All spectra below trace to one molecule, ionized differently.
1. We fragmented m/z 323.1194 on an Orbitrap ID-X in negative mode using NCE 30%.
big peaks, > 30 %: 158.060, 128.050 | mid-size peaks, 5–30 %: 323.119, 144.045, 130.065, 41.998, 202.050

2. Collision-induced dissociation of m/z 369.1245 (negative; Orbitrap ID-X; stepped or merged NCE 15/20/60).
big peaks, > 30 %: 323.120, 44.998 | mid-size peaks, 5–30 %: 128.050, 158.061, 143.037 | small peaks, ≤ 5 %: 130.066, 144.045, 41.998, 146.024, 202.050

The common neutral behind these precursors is 324.1267 from 323.1194 as [M-H]-; 324.1263 from 369.1245 as [M+HCOO]-.
Q: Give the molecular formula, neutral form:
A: C19H17FN2O2
Q: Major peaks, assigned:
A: from the [M+HCOO]- precursor, 323.120 C19H16FN2O2-; 158.061 C10H8NO-; 143.037 C9H5NO-; 130.066 C9H8N-; 128.050 C9H6N-
Q: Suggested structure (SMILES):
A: COc1ccc2nccc(C(=O)NCCc3ccc(F)cc3)c2c1
